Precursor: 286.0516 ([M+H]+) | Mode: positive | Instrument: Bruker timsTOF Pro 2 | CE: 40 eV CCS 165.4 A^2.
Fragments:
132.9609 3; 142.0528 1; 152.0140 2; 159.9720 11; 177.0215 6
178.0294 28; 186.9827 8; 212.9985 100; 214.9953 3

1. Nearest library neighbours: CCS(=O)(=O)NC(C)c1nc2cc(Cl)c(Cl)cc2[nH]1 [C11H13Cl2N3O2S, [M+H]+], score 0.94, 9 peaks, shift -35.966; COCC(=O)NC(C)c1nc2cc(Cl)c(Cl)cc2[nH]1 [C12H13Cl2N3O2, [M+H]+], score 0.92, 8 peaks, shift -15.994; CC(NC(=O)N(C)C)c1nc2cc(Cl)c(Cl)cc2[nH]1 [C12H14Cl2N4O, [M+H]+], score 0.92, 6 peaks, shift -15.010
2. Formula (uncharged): C12H13Cl2N3O
3. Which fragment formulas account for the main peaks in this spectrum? 212.9985 C9H7Cl2N2+, 186.9827 C7H5Cl2N2+, 177.0215 C9H6ClN2+
4. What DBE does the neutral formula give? 7
5. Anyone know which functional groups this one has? amide, benzene ring, imidazole, aryl chloride
6. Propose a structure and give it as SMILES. CCC(=O)NC(C)c1nc2cc(Cl)c(Cl)cc2[nH]1
